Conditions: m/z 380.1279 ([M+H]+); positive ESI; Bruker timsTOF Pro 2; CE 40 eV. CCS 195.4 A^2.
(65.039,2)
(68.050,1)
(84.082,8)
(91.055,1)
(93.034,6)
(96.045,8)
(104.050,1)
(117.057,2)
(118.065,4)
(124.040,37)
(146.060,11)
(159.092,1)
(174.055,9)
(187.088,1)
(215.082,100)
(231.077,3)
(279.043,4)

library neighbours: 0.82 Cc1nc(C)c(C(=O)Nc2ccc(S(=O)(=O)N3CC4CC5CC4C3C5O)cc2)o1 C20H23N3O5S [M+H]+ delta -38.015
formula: C17H21N3O5S
fragments: 279.043 C12H11N2O4S+, 215.082 C12H11N2O2+, 124.040 C6H6NO2+, 96.045 C5H6NO+, 84.082 C5H10N+
smiles: C(=O)(Nc1ccc(S(=O)(=O)N2CCCC(O)C2)cc1)c1oc(C)nc1C
